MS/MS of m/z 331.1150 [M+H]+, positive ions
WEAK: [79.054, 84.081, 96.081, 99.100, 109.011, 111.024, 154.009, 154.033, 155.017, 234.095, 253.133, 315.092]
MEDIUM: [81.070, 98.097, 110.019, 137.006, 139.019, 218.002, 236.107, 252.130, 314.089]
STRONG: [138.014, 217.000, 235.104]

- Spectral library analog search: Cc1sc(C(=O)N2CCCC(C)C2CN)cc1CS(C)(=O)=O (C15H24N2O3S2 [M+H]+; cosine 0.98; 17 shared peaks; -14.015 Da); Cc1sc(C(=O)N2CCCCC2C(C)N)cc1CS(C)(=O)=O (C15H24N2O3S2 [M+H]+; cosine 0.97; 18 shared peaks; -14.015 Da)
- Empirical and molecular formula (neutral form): C14H22N2O3S2
- Fragmentation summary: 235.104 C13H17NOS+, 217.000 C8H9O3S2+, 138.014 C7H6OS+, 137.006 C7H5OS+, 98.097 C6H12N+
- Moieties: amide; sulfone; primary amine; piperidine; thiophene
- Top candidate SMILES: C(c1cc(C(=O)N2CCCCC2CN)sc1C)S(C)(=O)=O
- Instrument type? Bruker timsTOF Pro 2
- Collision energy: 40 eV
- CCS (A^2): 184.4
